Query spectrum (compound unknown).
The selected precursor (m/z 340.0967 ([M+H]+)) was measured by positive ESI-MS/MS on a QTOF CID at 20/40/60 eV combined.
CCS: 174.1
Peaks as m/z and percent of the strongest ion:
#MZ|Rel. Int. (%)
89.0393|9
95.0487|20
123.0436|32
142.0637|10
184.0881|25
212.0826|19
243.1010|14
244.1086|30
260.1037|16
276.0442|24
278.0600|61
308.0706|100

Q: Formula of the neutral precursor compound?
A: C14H17N3O5S
Q: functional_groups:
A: ester, methoxy, sulfonamide, benzene ring, pyrazole
Q: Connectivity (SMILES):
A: COCc1cccc(S(=O)(=O)Nc2cc(C(=O)OC)nn2C)c1
Q: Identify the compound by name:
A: methyl 5-[3-(methoxymethyl)benzenesulfonamido]-1-methyl-1H-pyrazole-3-carboxylate
